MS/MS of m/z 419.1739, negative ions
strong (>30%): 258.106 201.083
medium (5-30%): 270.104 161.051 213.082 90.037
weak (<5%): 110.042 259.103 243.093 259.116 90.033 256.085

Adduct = [M+HCOO]-
Neutral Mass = 374.1754
Candidate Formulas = C19H23FN4O3 (+0.7 ppm), C17H23ClN8 (+6.1 ppm), C14H21F3N8O (-8.9 ppm); 79 CHNOPSFCl formulas within 10 ppm
Formula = C19H23FN4O3
Fragments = 270.104 C15H13FN3O-, 258.106 C14H13FN3O-, 213.082 C13H10FN2-, 201.083 C12H10FN2-, 161.051 C9H6FN2-
Smiles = COC(C)C(=O)NCC1CC(=O)N(C)C1c1cnn(-c2ccc(F)cc2)c1
Instrument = Bruker timsTOF Pro 2
Collision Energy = 40 eV
Ccs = 198.4
